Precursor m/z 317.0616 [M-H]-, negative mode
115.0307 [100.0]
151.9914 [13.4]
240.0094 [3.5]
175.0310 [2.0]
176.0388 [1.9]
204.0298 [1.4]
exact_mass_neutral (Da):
318.0684
Formulas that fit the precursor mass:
C15H12ClFN4O (+1.6 ppm), C13H17ClFN2O2P (-3.6 ppm), C12H12F2N2O6 (+8.0 ppm); 79 CHNOPSFCl formulas within 10 ppm
What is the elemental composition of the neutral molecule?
C15H12ClFN4O
Fragment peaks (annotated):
151.9914 C7H3ClNO-; 115.0307 C7H3N2-
Structure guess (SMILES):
CCn1nnc2cc(C(=O)Nc3cccc(Cl)c3F)ccc21
Identity:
N-(3-chloro-2-fluorophenyl)-1-ethyl-1H-1,2,3-benzotriazole-5-carboxamide
Which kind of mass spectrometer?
Bruker timsTOF Pro 2
Collision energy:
60 eV
CCS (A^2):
174.5
